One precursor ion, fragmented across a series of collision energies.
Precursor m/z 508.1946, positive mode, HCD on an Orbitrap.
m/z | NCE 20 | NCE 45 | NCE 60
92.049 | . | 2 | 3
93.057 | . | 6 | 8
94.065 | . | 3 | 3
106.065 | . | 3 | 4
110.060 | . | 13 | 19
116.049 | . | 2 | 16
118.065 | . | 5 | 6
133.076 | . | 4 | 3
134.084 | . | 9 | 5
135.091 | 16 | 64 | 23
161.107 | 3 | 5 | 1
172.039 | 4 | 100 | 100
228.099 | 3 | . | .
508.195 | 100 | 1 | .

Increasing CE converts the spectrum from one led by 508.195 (C27H25F3N5O2+) to one led by 172.039 (C10H6NO2+).
1. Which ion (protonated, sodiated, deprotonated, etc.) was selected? [M+H]+
2. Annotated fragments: 172.039 C10H6NO2+, 135.091 C8H11N2+, 116.049 C8H6N+
3. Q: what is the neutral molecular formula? C27H24F3N5O2
4. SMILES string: O=C(Nc1cc(C(F)(F)F)ccc1N1CCN(Cc2ccccn2)CC1)c1ccc(-c2ccncc2)o1
5. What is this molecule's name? SPHINX31
